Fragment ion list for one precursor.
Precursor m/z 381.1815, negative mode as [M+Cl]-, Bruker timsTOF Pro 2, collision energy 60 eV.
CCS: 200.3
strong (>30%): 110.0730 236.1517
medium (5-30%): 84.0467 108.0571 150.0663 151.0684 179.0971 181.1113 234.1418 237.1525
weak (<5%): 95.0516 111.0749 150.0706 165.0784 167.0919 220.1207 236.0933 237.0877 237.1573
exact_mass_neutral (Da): 346.2117
Identify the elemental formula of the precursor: C17H26ClN6O2-
Main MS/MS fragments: 236.1517 C11H18N5O-, 167.0919 C7H11N4O-, 165.0784 C7H9N4O-, 150.0663 C7H8N3O-, 110.0730 C5H8N3-, 108.0571 C5H6N3-, 95.0516 C6H7O-, 84.0467 C4H6NO-
Write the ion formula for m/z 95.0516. C6H7O-
Neutral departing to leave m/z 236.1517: C6H8ClNO
MolecularFormula: C17H26N6O2
How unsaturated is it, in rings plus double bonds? 8
Groups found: amide, tertiary amine, piperazine, pyrazole
Compound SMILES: Cc1cc(NC(=O)CN2CCN(Cc3c(C)noc3C)CC2)n(C)n1
